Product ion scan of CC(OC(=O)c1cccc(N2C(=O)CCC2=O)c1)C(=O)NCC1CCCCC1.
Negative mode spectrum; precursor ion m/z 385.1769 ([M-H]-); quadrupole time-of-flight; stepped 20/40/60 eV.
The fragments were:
98.0254 302 C4H4NO2-
136.0406 42 C7H6NO2-
146.0612 170 C9H8NO-
174.0561 300 C10H8NO2-
190.0499 47 C10H8NO3-
218.0462 999 C11H8NO4-
313.1545 62 C18H21N2O3-
385.1771 475 C21H25N2O5-
